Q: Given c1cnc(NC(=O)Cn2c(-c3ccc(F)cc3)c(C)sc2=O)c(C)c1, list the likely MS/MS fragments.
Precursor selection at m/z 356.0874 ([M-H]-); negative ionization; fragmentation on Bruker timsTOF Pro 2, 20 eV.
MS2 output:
356.0874 [100] <C18H15FN3O2S->
312.0971 [14] <C17H15FN3S->
222.0390 [58] <C11H9FNOS->
208.0242 [6] <C10H7FNOS->
208.0213 [7]
188.0521 [15]
149.0220 [3]
107.0604 [4] <C6H7N2->
